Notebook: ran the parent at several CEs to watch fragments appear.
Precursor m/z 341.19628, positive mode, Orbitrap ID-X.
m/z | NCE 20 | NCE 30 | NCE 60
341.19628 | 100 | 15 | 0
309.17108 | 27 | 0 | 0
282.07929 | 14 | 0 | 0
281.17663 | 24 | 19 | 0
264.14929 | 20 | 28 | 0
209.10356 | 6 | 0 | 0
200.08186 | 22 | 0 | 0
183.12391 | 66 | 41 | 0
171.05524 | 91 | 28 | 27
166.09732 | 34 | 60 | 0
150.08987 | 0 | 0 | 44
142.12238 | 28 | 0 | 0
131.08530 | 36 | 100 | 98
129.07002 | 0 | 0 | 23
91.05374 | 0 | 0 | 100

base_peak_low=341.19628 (C19H25N4O2+); base_peak_high=91.05374 (C7H7+)
Question: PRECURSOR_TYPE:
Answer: [M+H]+
Question: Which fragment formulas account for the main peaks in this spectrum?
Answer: 309.17108 C18H21N4O+, 281.17663 C17H21N4+, 200.08186 C11H10N3O+, 183.12391 C8H15N4O+, 166.09732 C8H12N3O+, 150.08987 C7H10N4+, 131.08530 C10H11+, 129.07002 C10H9+
Question: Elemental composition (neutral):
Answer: C19H24N4O2
Question: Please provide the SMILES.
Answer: COCc1nc2n(n1)CCCC2NC(=O)C(c1ccccc1)C1CC1
